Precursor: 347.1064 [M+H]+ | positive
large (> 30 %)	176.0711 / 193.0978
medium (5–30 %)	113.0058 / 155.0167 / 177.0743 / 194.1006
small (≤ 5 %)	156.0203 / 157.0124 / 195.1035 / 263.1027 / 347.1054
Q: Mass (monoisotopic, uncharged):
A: 346.0987
Q: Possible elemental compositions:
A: C17H18N2O4S (+1.1 ppm), C9H22N4O6S2 (+3.0 ppm), C14H16F6O3 (-3.6 ppm), C11H21Cl2FN4O3 (+4.8 ppm), C21H10N6 (+7.0 ppm); 93 CHNOPSFCl formulas within 10 ppm
Q: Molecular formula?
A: C17H18N2O4S
Q: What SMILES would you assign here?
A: O=C(O)CC(NC(=O)c1cc2c([nH]c1=O)CCCC2)c1cccs1
Q: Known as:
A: 3-[(2-oxo-1,2,5,6,7,8-hexahydroquinolin-3-yl)formamido]-3-(thiophen-2-yl)propanoic acid
Q: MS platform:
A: Bruker timsTOF Pro 2
Q: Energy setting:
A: 20 eV
Q: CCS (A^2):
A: 181.9
